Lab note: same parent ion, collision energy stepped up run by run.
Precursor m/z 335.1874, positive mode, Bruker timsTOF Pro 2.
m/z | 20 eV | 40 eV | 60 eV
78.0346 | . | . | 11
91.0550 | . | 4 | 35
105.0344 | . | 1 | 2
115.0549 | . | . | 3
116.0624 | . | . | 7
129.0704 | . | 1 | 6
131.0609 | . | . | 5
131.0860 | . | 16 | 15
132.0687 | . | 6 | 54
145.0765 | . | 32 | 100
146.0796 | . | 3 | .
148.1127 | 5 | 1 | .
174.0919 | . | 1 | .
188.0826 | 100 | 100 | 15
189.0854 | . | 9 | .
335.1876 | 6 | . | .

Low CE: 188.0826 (C10H10N3O+) most intense. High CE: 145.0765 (C9H9N2+) most intense.
Question: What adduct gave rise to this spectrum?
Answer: [M+H]+
Question: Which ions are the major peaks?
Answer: 188.0826 C10H10N3O+; 145.0765 C9H9N2+; 132.0687 C8H8N2+; 131.0860 C10H11+; 91.0550 C7H7+; 78.0346 C5H4N+
Question: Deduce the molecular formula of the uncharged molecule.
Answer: C20H22N4O
Question: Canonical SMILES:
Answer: O=C(NCCc1cn2ccccc2n1)N1CCCC1c1ccccc1
